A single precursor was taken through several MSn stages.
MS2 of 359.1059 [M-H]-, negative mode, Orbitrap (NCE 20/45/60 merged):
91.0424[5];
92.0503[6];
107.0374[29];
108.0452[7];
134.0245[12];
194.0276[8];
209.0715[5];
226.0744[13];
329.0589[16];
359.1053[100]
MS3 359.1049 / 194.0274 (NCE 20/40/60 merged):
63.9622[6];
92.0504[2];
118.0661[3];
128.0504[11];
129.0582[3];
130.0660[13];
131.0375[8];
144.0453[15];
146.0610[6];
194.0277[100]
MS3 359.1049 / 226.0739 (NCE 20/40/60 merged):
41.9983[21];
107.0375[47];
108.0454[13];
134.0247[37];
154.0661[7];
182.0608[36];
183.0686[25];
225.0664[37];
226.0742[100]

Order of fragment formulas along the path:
C18H19N2O4S-, minus C9H11NO2 gives C9H8NO2S-
C18H19N2O4S-, minus C5H9O2S gives C13H10N2O2-
{"formula": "C18H20N2O4S", "smiles": "c1cccc(OCC)c1NC(=O)c1ccccc1NS(=O)(=O)C1CC1"}
